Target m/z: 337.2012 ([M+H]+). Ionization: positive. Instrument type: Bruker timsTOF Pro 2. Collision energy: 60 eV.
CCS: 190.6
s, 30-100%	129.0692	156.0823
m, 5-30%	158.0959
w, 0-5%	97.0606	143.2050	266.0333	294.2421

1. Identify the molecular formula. C20H24N4O
2. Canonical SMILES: Cc1ccc2nc(C)c(C(=O)NCC(C)Cn3ccnc3C)cc2c1
